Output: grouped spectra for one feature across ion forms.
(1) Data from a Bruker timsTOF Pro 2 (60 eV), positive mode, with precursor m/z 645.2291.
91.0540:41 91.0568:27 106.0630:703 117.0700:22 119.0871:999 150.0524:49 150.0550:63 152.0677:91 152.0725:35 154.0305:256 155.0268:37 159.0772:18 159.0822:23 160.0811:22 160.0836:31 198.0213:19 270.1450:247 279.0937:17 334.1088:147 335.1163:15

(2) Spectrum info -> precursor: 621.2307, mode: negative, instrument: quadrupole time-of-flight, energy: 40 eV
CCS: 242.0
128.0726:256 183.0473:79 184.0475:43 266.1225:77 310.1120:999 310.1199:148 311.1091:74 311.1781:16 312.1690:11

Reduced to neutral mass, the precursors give 311.1199 from 645.2291 as [2M+Na]+, 311.1190 from 621.2307 as [2M-H]-.
Formula: C15H21NO4S
Fragments: from the [2M+Na]+ precursor, 334.1088 C15H21NNaO4S+, 154.0305 C5H9NNaOS+, 152.0677 C6H11NNaO2+, 119.0871 C9H11+, 106.0630 C5H9NNa+
Name: (2S)-1-[(4-ethylphenyl)methanesulfonyl]piperidine-2-carboxylic acid
Smiles: CCc1ccc(CS(=O)(=O)N2CCCCC2C(=O)O)cc1
